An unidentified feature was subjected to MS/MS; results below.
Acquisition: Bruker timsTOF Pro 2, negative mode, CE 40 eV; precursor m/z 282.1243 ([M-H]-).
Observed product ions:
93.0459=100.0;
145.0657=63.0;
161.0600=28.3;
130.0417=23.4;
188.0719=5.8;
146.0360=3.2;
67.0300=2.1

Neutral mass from [M-H]-: 282.1243 + 1.0073 = 283.1316 Da.
Taking C16H17N3O2 from the 21 candidates at 10 ppm (-1.8 ppm error, RDBE 10).
Going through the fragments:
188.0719 C11H10NO2-, loss of C5H6N2
161.0600 C10H9O2-, loss of C6H7N3
145.0657 C10H9O-, loss of C6H7N3O
93.0459 C5H5N2-, loss of C11H11NO2
Matched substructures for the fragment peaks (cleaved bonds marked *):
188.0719 *NC(=O)c1coc2ccc(CC)cc12
161.0600 *Cc1ccc2occ(C(*)=O)c2c1
145.0657 *c1coc2ccc(CC)cc12
93.0459 *C(C)c1cc[nH]n1
Match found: C16H17N3O2 / CCc1ccc2occ(C(=O)NC(C)c3cc[nH]n3)c2c1
